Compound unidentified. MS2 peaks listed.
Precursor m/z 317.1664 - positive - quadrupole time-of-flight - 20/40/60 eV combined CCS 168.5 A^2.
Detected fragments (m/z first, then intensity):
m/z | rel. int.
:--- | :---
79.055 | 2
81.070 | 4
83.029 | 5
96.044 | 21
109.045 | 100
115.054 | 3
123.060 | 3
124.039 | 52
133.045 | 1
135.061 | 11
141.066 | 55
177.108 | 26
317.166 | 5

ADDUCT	[M+H]+
NEUTRAL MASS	316.1587
PRECURSOR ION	C18H22FN2O2+
FRAGMENTS	177.108 C12H14F+, 141.066 C6H9N2O2+, 135.061 C9H8F+, 124.039 C6H6NO2+, 115.054 C9H7+, 109.045 C7H6F+, 96.044 C5H6NO+, 81.070 C6H9+
DIAGNOSTIC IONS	109.045 = fluorobenzyl
FORMULA	C18H21FN2O2
RDBE	9
GROUPS	amide, benzene ring, aryl fluoride
SMILES	Cc1cc(CC(=O)NC(c2ccccc2F)C2CCCC2)no1
